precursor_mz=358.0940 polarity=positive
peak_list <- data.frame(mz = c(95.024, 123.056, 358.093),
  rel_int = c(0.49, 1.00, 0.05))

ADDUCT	[M+H]+
CANDIDATE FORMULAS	C10H20ClN5O5S (-1.8 ppm), C16H15ClF3N3O (+3.2 ppm), C19H11F4N3 (-6.1 ppm); 101 CHNOPSFCl formulas within 10 ppm
FORMULA	C16H15ClF3N3O
FRAGMENTS	123.056 C6H7N2O+, 95.024 C4H3N2O+
SMILES	CCn1cc(C(=O)NC2(c3cc(C(F)(F)F)ccc3Cl)CC2)cn1
INSTRUMENT	Bruker timsTOF Pro 2
COLLISION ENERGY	stepped 20/40/60 eV
CCS	180.5
